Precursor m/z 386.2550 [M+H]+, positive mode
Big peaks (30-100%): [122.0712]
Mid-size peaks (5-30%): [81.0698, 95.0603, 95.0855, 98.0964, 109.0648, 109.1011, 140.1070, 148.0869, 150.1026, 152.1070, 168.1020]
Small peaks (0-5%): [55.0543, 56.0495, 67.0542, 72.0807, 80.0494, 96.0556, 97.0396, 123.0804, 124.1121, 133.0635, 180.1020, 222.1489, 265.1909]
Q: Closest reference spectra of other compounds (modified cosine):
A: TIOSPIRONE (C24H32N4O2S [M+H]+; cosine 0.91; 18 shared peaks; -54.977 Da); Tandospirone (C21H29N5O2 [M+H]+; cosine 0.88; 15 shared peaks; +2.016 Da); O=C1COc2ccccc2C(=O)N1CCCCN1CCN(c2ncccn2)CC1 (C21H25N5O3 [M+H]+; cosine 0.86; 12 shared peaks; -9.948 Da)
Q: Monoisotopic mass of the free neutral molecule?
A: 385.2478
Q: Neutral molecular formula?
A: C21H31N5O2
Q: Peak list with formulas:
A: 152.1070 C9H14NO+; 150.1026 C8H12N3+; 148.0869 C8H10N3+; 122.0712 C6H8N3+; 109.1011 C8H13+
Q: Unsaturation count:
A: 9
Q: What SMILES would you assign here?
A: O=C1CC2(CCCC2)CC(=O)N1CCCCN1CCN(c2ncccn2)CC1
Q: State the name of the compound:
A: buspirone
Q: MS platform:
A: Orbitrap ID-X
Q: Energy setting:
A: 60% (normalized)
